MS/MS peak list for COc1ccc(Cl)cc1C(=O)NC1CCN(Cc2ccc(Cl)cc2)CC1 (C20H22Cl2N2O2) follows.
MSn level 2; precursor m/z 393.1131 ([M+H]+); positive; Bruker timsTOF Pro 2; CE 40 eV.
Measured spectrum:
strong (>30%): 125.0157 [C7H6Cl+] 169.0057 [C8H6ClO2+]
medium (5-30%): 208.0888 [C12H15ClN+]
weak (<5%): 82.0652 [C5H8N+]
Ion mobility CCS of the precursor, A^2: 195.1
